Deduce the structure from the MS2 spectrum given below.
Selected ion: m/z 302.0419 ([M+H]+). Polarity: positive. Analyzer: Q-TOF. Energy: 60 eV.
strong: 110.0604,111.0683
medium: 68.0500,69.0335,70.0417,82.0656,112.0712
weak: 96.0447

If [M+H]+ is correct, the neutral compound is 302.0419 - 1.0073 = 301.0346 Da.
Neutral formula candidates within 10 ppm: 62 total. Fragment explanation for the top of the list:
C10H8FN3O7 0.0 ppm, 96%
C7H13Cl2N5O4 +0.5 ppm, 96%
C13H13ClFNO2S +2.2 ppm, 96%
C8H9Cl2N9 -3.9 ppm, 96%
Equal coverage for C13H13ClFNO2S and C8H9Cl2N9 in the MS/MS; the formula we report is C13H13ClFNO2S (+2.2 ppm, RDBE 7).
Fragment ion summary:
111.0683 C6H9NO+, loss of C7H5ClFOS
110.0604 C6H8NO+, loss of C7H6ClFOS
96.0447 C5H6NO+, loss of C8H8ClFOS
82.0656 C5H8N+, loss of C8H6ClFO2S
68.0500 C4H6N+, loss of C9H8ClFO2S
These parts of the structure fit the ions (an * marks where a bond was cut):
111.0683 *Cc1nc(C)c(C)o1
110.0604 *Cc1nc(C)c(C)o1
96.0447 *c1nc(C)c(C)o1
Assigned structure Cc1nc(CS(=O)Cc2c(F)cccc2Cl)oc1C; molecular formula C13H13ClFNO2S.
